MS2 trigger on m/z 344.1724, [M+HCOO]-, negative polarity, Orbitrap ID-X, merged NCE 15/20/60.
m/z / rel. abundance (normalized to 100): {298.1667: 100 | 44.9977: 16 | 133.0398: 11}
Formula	C16H21N5O
Fragments	298.1667 C16H20N5O-
Smiles	Cc1cc(NC(=O)N2CCC(Cc3cnn(C)c3)C2)ccn1
